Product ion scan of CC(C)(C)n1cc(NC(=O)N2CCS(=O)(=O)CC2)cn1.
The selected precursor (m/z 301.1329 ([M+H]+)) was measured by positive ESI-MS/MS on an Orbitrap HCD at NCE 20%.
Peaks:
M/Z, I
57.0698, 4.8
110.0348, 20.6
136.0426, 100.0
245.0702, 97.3
301.1330, 9.6
